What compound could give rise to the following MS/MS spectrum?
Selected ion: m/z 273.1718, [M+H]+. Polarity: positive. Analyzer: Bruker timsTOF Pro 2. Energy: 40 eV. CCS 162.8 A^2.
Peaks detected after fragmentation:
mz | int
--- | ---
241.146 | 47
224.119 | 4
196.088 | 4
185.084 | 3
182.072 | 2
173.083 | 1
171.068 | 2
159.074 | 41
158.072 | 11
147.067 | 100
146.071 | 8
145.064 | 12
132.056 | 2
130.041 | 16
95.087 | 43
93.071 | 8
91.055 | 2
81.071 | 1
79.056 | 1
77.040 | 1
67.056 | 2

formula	C15H20N4O
smiles	COC1CCCCCC1Nc1ccc2nccnc2n1
name	N-(2-methoxycycloheptyl)pyrido[2,3-b]pyrazin-6-amine
